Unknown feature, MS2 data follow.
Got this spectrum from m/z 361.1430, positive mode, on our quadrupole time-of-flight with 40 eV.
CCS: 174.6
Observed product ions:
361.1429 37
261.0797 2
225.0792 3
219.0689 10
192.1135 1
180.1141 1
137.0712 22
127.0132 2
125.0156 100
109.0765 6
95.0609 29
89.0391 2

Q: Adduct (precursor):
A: [M+H]+
Q: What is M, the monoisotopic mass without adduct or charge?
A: 360.1353
Q: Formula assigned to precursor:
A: C18H22ClN4O2+
Q: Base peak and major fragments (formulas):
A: 219.0689 C12H12ClN2+, 137.0712 C7H9N2O+, 125.0156 C7H6Cl+, 109.0765 C6H9N2+, 95.0609 C5H7N2+
Q: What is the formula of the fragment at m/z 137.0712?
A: C7H9N2O+
Q: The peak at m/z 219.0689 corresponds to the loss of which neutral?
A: C6H10N2O2
Q: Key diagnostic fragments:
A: 125.0156 = chlorobenzyl
Q: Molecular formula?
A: C18H21ClN4O2
Q: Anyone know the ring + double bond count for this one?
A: 10
Q: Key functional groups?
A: amide; lactam; benzene ring; piperazine; imidazole; aryl chloride
Q: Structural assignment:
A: Cn1cncc1CCC(=O)N1CCN(Cc2ccc(Cl)cc2)C(=O)C1
